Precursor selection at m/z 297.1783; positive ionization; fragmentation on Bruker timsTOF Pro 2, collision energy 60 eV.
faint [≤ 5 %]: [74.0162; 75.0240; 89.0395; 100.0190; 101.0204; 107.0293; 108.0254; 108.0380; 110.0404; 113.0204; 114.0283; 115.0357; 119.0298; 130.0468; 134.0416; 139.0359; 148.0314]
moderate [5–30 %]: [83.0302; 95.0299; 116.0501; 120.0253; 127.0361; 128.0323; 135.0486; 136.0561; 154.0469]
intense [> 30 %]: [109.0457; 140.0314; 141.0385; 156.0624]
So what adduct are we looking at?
[M+H]+
Deduce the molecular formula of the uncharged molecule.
C16H22F2N2O
Functional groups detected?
amide; aniline nitrogen; benzene ring; aryl fluoride
SMILES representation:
CN(CC(=O)NC1CCCCCC1)c1c(F)cccc1F
